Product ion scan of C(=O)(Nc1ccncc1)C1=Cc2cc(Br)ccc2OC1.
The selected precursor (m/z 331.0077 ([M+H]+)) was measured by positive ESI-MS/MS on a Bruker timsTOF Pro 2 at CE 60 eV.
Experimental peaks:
75.0230:3[C6H3+] 76.0322:6[C6H4+] 78.0345:5[C5H4N+] 88.0313:8[C7H4+] 95.0605:3[C5H7N2+] 96.0450:13 101.0403:4[C8H5+] 102.0473:78[C8H6+] 107.0619:3 113.0399:10[C9H5+] 114.0470:100[C9H6+] 121.0402:59[C6H5N2O+] 130.0417:89[C9H6O+] 154.9490:6[C6H4Br+] 192.9657:29[C9H6Br+] 208.9601:85[C9H6BrO+] 236.9561:7[C10H6BrO2+]
